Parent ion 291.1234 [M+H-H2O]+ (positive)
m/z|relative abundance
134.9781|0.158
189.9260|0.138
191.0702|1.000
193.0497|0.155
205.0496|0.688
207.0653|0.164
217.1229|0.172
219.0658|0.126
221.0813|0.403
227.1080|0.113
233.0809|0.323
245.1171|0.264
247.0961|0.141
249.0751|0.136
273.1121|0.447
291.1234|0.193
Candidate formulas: C9H17F5N4O2 (-1.6 ppm), C16H20O6 (+2.3 ppm), C10H21F4N2O2P (-3.2 ppm), C10H16N10S (-4.3 ppm); 18 CHNOPSFCl formulas within 5 ppm. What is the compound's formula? C16H20O6. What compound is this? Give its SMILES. COc1cc(OC)c2c(=O)oc(CC(O)CC(C)O)cc2c1. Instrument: Orbitrap ID-X. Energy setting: NCE 30%.
